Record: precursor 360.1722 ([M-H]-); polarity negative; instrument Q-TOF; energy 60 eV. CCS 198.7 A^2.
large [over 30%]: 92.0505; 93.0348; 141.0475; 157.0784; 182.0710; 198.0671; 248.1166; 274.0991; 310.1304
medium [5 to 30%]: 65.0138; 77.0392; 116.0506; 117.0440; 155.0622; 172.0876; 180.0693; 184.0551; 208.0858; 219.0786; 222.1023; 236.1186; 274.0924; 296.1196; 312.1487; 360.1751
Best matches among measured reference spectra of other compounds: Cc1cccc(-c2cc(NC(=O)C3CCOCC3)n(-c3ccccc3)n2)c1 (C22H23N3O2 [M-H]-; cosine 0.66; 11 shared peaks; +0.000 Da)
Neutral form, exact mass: 361.1790
Elemental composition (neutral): C22H23N3O2
Formula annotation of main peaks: 198.0671 C11H8N3O-, 157.0784 C10H9N2-, 93.0348 C6H5O-
Putative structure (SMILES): Cc1ccc(-c2cc(NC(=O)C3CCOCC3)n(-c3ccccc3)n2)cc1
